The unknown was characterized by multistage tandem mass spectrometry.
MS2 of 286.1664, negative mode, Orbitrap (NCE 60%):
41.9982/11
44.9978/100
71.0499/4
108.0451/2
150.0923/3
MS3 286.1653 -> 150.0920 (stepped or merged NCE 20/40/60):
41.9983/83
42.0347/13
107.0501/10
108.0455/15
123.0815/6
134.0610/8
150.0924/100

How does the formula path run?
C14H24NO5- -(C5H12O4)-> C9H12NO-
{"adduct": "[M+HCOO]-", "formula": "C13H23NO3", "class": "Lipids and lipid-like molecules > Fatty Acyls > Fatty amides", "smiles": "CC=CC=C(C)C(=O)NC(CO)C(C)(O)CC"}
